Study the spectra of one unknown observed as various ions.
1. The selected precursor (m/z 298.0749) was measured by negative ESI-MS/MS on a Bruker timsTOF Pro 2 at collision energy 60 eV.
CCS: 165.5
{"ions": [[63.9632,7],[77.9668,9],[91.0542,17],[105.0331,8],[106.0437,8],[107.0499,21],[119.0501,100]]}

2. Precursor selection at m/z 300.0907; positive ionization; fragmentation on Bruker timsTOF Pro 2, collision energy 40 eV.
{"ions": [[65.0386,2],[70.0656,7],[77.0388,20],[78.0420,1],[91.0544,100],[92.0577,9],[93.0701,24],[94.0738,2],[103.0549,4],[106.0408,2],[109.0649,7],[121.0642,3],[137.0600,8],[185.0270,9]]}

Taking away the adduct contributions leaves 299.0822 from 298.0749 as [M-H]-; 299.0834 from 300.0907 as [M+H]+.
- Which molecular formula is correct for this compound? C13H17NO5S
- Which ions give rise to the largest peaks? from the [M-H]- precursor, 119.0501 C8H7O-, 107.0499 C7H7O-, 105.0331 C7H5O-, 91.0542 C7H7-, 77.9668 NO2S-
- SMILES: c1(S(=O)(=O)N2CCCC2C(=O)O)cc(C)ccc1OC
- What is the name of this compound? (2S)-1-(2-methoxy-5-methylbenzenesulfonyl)pyrrolidine-2-carboxylic acid
